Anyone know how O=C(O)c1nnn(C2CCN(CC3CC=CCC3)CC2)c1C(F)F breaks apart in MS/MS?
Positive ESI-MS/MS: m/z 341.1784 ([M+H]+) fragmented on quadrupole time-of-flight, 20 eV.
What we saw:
strong (>30%): 269.1831 297.1891 [C15H23F2N4+] 341.1788 [C16H23F2N4O2+]
medium (5-30%): 98.0968 [C6H12N+] 160.0930 174.1279 178.1592 [C12H20N+] 215.1368
weak (<5%): 95.0853 [C7H11+] 105.0688 [C8H9+] 150.1286 158.0796 175.1035 189.1191 252.1580
